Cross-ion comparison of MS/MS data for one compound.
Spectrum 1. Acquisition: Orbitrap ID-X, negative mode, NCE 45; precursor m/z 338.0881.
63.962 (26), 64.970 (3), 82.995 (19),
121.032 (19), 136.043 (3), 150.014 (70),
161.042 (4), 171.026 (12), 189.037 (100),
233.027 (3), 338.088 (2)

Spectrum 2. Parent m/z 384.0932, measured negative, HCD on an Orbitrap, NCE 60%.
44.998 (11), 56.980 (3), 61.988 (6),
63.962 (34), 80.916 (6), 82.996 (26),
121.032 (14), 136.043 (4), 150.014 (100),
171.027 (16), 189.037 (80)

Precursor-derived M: 339.0954 from 338.0881 as [M-H]-, 339.0950 from 384.0932 as [M+HCOO]-.
What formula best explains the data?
C16H21NO3S2
Identify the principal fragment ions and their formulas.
from the [M+HCOO]- precursor, 189.037 C11H9OS-, 171.027 C11H7S-, 121.032 C4H9O2S-, 82.996 C4H3S-, 63.962 O2S-
Give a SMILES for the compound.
c1ccccc1C(O)c1ccc(CNS(=O)(=O)CC(C)C)s1
